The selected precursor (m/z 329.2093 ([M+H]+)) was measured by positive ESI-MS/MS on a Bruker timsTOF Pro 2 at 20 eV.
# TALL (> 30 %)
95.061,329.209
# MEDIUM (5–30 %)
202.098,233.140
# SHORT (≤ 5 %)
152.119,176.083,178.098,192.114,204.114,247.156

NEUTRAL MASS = 328.2012
FRAGMENTS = 233.140 C12H17N4O+, 202.098 C11H12N3O+, 178.098 C9H12N3O+, 95.061 C5H7N2+
FORMULA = C17H24N6O
SMILES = CNC(=O)c1cccnc1N1CCCN(Cc2cnn(C)c2)CC1
